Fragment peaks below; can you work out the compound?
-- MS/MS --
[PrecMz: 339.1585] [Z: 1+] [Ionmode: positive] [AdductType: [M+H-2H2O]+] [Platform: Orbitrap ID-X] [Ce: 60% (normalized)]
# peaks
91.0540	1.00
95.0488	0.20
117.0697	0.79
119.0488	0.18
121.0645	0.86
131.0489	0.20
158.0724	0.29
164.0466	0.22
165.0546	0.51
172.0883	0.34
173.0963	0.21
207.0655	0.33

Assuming [M+H-2H2O]+, subtracting the adduct gives 339.1585 + 35.0139 = 374.1724 Da for the neutral.
Candidate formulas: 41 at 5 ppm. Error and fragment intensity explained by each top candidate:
C16H27ClN4O4 +0.7 ppm, 94%
C19H28F2O3S -1.0 ppm, 100%
C21H26O6 -1.6 ppm, 100%
C14H26N6O4S -3.4 ppm, 100%
C18H27FO7 -4.6 ppm, 100%
Fragment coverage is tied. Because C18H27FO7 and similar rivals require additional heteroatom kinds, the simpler C21H26O6 is chosen (-1.6 ppm; RDBE 9).
How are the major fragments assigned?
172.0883 C12H12O+, loss of C9H11O3
165.0546 C9H9O3+, loss of C12H14O
164.0466 C9H8O3+, loss of C12H15O
158.0724 C11H10O+, loss of C10H13O3
121.0645 C8H9O+, loss of C13H14O3
117.0697 C9H9+, loss of C12H14O4
91.0540 C7H7+, loss of C14H16O4; benzyl/tropylium
To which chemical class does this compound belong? Phenylpropanoids and polyketides / Stilbenes
This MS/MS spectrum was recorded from COc1cc(CCc2ccc(OCC(O)C(C)(C)O)cc2)cc2c1OCO2, which has the formula C21H26O6.
